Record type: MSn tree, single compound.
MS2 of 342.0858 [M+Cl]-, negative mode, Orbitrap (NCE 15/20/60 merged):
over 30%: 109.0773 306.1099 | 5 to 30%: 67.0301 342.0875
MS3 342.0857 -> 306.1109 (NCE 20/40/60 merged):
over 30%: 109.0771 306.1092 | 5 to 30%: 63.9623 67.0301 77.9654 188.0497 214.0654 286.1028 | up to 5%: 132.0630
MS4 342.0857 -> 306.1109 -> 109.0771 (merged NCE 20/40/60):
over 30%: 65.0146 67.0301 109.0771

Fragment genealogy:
C12H19ClF2N3O2S- -(ClH)-> C12H18F2N3O2S- -(C6H9F2NO2S)-> C6H9N2-
formula: C12H19F2N3O2S
smiles: CC(C)n1cc(S(=O)(=O)NC2CCC(F)(F)CC2)cn1
